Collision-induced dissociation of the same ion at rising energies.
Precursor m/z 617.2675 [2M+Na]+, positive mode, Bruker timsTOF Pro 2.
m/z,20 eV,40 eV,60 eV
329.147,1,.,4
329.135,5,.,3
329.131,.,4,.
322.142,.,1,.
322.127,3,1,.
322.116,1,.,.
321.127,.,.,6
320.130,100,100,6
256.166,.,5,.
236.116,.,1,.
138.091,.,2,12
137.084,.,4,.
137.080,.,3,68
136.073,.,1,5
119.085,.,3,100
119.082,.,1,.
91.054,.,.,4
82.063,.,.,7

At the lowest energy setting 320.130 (C15H23NNaO3S+) is the base peak; at the highest, 119.085 (C9H11+) is.
{"fragments": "320.130 C15H23NNaO3S+, 119.085 C9H11+", "formula": "C15H23NO3S", "smiles": "Cc1ccc(C)c(CS(=O)(=O)C(C)C(=O)NC(C)C)c1"}
